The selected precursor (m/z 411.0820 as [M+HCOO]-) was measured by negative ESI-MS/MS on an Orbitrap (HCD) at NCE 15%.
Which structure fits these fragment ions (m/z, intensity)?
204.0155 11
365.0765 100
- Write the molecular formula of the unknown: C20H15FN2O2S
- Deduced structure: c1(C(=O)Nc2ccc3c(c2)N(C(=O)c2cccs2)CC3)ccc(F)cc1
